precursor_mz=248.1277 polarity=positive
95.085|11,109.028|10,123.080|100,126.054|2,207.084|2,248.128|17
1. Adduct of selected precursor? [M+H-H2O]+
2. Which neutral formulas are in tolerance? C12H21F2NOS (-0.8 ppm), C14H19NO4 (-1.6 ppm), C15H20FNS (+3.5 ppm), C7H19N7O2S (-4.2 ppm), C7H16FN7O3 (+4.2 ppm); 7 CHNOPSFCl formulas within 5 ppm
3. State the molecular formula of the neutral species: C14H19NO4
4. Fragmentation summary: 123.080 C8H11O+; 109.028 C6H5O2+; 95.085 C7H11+
5. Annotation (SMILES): O=C(NC1CCCCCC1C(=O)O)c1ccoc1C
6. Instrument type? Orbitrap ID-X
7. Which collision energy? NCE 20%
